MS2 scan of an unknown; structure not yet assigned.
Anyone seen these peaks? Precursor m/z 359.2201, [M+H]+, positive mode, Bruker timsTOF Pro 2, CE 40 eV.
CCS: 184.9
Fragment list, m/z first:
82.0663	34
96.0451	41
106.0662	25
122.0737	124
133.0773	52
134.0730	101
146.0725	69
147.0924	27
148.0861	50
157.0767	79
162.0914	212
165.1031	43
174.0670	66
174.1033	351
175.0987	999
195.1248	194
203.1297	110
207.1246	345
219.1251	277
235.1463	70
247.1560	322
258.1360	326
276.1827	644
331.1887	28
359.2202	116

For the [M+H]+ case the neutral comes to 359.2201 - 1.0073 = 358.2128 Da.
Mass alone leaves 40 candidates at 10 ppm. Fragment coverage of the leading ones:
C18H26N6O2 +3.1 ppm, 99%
C17H30N2O6 +6.8 ppm, 79%
C13H24F2N10 -7.0 ppm, 80%
C16H25F3N6 +9.9 ppm, 89%
Annotation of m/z 122.0737 as C6H8N3+ requires C18H26N6O2; C16H25F3N6 cannot supply it.
Fragments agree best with C18H26N6O2, which has 9 rings plus double bonds and a +3.1 ppm error.
Formulas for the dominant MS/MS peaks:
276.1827 C14H22N5O+, loss of C4H5NO
258.1360 C13H16N5O+, loss of C5H11NO
247.1560 C13H19N4O+, loss of C5H8N2O
219.1251 C11H15N4O+, loss of C7H12N2O
207.1246 C10H15N4O+, loss of C8H12N2O
175.0987 C9H11N4+, loss of C9H16N2O2
174.1033 C10H12N3+, loss of C8H15N3O2
Possible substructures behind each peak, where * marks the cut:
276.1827 *CNC1CCN(c2nc(C(=O)N(C)C)nc(C)c2C)C1
247.1560 *C1CCN(c2nc(C(=O)N(C)C)nc(C)c2C)C1
174.1033 *c1nc(C)c(C)c(N2CCC(*)C2)n1
The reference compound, Cc1cc(CNC2CCN(c3nc(C(=O)N(C)C)nc(C)c3C)C2)no1, has the formula C18H26N6O2.
